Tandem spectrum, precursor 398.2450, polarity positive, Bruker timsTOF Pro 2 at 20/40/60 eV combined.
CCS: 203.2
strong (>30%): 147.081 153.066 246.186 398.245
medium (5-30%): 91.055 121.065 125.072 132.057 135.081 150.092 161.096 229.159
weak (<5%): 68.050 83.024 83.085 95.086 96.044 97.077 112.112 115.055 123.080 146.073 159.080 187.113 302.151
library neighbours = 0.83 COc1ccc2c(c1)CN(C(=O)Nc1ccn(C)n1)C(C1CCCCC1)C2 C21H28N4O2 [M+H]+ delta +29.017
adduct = [M+H]+
formula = C23H31N3O3
diagnostic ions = 121.065 = methoxybenzyl; 91.055 = benzyl/tropylium
smiles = c1cc2c(cc1OC)CN(C(=O)CCCc1nc(C)no1)C(C1CCCCC1)C2
